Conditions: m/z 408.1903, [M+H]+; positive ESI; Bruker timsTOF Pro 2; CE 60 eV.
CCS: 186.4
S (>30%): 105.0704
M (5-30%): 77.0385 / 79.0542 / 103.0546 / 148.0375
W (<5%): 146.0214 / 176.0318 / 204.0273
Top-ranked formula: C21H24F3N3O2. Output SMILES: Cc1ccc(CN2CCCN(C(=O)Cn3cccc(C(F)(F)F)c3=O)CC2)cc1.
